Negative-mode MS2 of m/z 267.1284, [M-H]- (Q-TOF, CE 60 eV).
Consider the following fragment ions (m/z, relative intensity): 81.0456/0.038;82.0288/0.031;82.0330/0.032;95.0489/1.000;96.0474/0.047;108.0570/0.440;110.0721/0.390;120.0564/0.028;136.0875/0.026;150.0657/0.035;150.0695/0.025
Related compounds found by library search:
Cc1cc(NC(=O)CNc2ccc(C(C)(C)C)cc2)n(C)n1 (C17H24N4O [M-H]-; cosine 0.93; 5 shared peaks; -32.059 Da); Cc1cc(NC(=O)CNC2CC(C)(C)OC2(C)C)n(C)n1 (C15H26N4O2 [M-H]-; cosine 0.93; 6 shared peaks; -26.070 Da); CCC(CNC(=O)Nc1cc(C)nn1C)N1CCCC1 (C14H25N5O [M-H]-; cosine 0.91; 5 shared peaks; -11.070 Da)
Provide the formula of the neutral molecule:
C12H20N4OS
Precursor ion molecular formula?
C12H19N4OS-
Assigned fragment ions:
150.0657 C7H8N3O-; 110.0721 C5H8N3-; 108.0570 C5H6N3-; 95.0489 C6H7O-; 82.0288 C4H4NO-; 81.0456 C4H5N2-
Present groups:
amide, tertiary amine, thioether, pyrazole
Structure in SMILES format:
Cc1cc(NC(=O)CN2CCCSCC2)n(C)n1
